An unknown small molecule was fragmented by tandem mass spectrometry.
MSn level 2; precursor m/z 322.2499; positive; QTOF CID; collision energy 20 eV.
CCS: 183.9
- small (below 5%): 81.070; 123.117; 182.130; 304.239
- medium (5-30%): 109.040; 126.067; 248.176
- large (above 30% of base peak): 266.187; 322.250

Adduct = [M+H]+
Formula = C18H31N3O2
Smiles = N(C(=O)c1cc(C)n(C(C)(C)C)n1)C(CCO)C1CCCCC1
